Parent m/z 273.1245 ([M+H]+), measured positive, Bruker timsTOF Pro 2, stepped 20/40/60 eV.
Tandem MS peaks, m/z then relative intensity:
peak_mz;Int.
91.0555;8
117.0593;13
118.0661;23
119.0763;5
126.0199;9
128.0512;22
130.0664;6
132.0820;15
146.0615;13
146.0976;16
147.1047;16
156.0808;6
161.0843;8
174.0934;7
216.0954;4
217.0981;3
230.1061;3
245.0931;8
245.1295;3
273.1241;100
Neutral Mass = 272.1161
Precursor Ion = C15H17N2O3+
Fragments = 147.1047 C10H13N+; 146.0976 C10H12N+; 132.0820 C9H10N+; 128.0512 C9H6N+; 118.0661 C8H8N+
Diagnostic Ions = 91.0555 = benzyl/tropylium
Formula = C15H16N2O3
Rdbe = 9
Groups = amide, methoxy, benzene ring
Smiles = N1(C(=O)c2cc(OC)no2)CCc2cccc(CC)c21
